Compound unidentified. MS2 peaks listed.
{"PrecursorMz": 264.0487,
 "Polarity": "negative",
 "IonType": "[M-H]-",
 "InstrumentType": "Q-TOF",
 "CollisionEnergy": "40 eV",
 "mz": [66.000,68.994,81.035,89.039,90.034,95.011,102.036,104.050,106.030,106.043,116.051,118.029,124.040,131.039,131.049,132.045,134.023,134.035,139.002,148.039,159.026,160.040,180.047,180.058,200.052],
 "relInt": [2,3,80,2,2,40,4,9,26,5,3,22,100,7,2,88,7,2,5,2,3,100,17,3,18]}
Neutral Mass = 265.0562
Precursor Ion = C10H9F3NO4-
Fragments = 200.052 C9H8F2NO2-, 160.040 C9H6NO2-, 132.045 C8H6NO-, 124.040 C6H6NO2-, 118.029 C7H4NO-, 106.030 C6H4NO-, 95.011 C3H2F3-, 81.035 C5H5O-
Formula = C10H10F3NO4
Rdbe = 5
Groups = carboxylic acid, amide, furan, trifluoromethyl
Smiles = C(=O)(NC(CC(=O)O)C(F)(F)F)c1occc1C
